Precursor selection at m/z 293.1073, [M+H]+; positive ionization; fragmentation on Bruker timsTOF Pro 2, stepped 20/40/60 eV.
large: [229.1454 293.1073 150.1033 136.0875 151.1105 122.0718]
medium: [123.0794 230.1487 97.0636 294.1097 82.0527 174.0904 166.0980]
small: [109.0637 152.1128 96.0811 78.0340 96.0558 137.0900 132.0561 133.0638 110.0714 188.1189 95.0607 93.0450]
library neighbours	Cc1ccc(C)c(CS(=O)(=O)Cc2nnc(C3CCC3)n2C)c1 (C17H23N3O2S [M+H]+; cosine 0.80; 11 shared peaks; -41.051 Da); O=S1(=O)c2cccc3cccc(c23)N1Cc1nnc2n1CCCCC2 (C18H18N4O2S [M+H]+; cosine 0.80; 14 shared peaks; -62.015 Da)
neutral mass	292.0994
candidate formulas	C13H16N4O2S (+2.1 ppm), C11H18FN2O4P (+4.1 ppm), C12H21Cl2F3 (+9.5 ppm); 39 CHNOPSFCl formulas within 10 ppm
formula	C13H16N4O2S
smiles	O=S(=O)(Cc1nnc2n1CCCCC2)c1ccccn1
